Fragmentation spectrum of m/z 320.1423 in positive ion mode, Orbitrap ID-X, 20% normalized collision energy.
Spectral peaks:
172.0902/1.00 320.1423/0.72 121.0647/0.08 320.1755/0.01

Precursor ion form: [M+H]+
Candidate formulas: C16H21N3O2S (-1.3 ppm), C18H22ClNO2 (+3.5 ppm), C9H18FN9OS (+3.5 ppm); 23 CHNOPSFCl formulas within 5 ppm
From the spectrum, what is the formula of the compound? C16H21N3O2S
Main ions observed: 172.0902 C7H14N3S+, 121.0647 C8H9O+
Structure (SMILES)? COc1ccccc1CC(=O)Nc1nnc(CC(C)(C)C)s1
Proposed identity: N-[5-(2,2-dimethylpropyl)-1,3,4-thiadiazol-2-yl]-2-(2-methoxyphenyl)acetamide
